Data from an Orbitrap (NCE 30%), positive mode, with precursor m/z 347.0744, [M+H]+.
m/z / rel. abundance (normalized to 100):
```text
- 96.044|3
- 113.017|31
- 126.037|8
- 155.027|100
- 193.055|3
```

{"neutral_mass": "346.0671", "precursor_ion": "C14H15N6OS2+", "fragments": "155.027 C6H7N2OS+; 113.017 C4H5N2S+", "formula": "C14H14N6OS2", "rdbe": "11", "groups": "amide; thioether; pyridine; thiazole", "smiles": "CC(=O)Nc1nc(CSc2nnc(-c3ccncc3)n2C)cs1"}
